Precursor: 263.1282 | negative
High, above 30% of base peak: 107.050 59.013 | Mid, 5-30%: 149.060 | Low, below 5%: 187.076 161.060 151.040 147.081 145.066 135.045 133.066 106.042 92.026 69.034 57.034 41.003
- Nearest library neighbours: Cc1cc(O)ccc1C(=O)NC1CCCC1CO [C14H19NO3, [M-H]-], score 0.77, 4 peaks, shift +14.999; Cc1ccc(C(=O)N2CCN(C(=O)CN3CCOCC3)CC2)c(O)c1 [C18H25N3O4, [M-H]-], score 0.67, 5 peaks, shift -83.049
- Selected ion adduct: [M-H]-
- What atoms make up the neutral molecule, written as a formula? C15H20O4
- Determine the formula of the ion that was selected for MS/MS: C15H19O4-
- Fragmentation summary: 149.060 C9H9O2-; 107.050 C7H7O-; 106.042 C7H6O-; 57.034 C3H5O-
- Biosynthetic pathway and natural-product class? Terpenoids; Meroterpenoids
- Structure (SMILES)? Cc1ccc(C(C)(O)C(=O)C=CC(C)(C)O)c(O)c1
- Name: Ligustiphenol
- Natural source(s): Ostericum grosseserratum
- Which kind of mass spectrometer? Orbitrap ID-X
- Collision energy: NCE 60%
